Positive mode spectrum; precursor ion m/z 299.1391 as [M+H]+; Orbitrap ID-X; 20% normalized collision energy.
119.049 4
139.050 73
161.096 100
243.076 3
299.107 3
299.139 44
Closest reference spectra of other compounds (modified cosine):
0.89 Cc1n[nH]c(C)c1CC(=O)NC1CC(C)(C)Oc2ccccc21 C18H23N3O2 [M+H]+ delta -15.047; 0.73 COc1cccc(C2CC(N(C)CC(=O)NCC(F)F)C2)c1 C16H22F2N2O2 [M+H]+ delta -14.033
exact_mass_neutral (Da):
298.1317
MolecularFormula:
C17H18N2O3
What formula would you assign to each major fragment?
161.096 C11H13O+; 139.050 C6H7N2O2+; 119.049 C8H7O+
Anyone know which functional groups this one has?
amide; benzene ring; pyridine
Give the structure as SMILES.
CC1(C)CC(NC(=O)c2cc[nH]c(=O)c2)c2ccccc2O1
